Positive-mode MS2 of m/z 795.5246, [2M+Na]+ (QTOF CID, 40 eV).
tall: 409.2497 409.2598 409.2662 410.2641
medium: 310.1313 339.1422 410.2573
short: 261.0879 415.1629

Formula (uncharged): C22H34N4O2. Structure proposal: CCc1ccccc1NC(=O)CN1CCN(C(=O)NC2CCC(C)CC2)CC1.
